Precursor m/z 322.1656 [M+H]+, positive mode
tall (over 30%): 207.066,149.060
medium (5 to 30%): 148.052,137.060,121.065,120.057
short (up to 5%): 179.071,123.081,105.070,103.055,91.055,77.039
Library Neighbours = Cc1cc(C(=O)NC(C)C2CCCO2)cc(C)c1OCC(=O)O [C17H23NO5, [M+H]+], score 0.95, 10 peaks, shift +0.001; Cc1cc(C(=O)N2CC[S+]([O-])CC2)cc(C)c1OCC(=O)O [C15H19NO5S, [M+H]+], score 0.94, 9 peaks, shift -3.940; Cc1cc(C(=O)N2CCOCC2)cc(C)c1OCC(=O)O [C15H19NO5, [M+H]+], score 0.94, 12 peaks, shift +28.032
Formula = C17H23NO5
Precursor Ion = C17H24NO5+
Smiles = Cc1cc(C(=O)N2CCOCCC2C)cc(C)c1OCC(=O)O
Instrument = Bruker timsTOF Pro 2
Collision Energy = 40 eV
Ccs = 178.2
